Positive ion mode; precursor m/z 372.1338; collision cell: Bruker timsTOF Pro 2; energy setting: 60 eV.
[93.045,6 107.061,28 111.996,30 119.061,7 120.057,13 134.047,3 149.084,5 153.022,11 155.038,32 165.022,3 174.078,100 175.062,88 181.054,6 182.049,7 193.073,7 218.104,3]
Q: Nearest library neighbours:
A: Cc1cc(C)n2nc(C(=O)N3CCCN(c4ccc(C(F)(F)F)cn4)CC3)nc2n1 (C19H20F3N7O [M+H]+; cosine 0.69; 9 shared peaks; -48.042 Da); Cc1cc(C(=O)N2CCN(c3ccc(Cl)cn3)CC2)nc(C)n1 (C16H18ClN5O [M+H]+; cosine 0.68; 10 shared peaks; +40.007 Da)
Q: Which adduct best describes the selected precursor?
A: [M+H]+
Q: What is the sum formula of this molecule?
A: C17H18ClN7O
Q: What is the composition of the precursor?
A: C17H19ClN7O+
Q: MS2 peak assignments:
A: 175.062 C8H7N4O+, 174.078 C8H8N5+, 155.038 C7H8ClN2+
Q: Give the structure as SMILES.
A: Cc1cc(C)n2nc(C(=O)N3CCN(c4ccc(Cl)cn4)CC3)nc2n1
